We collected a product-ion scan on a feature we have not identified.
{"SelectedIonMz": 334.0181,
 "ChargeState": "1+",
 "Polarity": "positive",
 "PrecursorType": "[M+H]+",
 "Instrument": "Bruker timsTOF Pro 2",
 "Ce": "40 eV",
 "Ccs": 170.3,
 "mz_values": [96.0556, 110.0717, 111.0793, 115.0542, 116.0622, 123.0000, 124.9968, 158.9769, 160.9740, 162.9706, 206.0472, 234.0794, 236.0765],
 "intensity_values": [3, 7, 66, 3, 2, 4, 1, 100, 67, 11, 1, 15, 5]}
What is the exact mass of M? 333.0106
Formula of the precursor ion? C12H14Cl2N3O2S+
Fragmentation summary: 158.9769 C7H5Cl2+; 123.0000 C7H4Cl+; 110.0717 C5H8N3+
The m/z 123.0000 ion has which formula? C7H4Cl+
What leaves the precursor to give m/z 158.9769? C5H9N3O2S
Formula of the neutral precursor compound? C12H13Cl2N3O2S
In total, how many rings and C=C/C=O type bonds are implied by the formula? 7
Which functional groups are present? benzene ring, aryl chloride
What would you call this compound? 3-{[(2,6-dichlorophenyl)methanesulfonyl]methyl}-5-ethyl-1H-1,2,4-triazole
Structure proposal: CCc1nc(CS(=O)(=O)Cc2c(Cl)cccc2Cl)n[nH]1
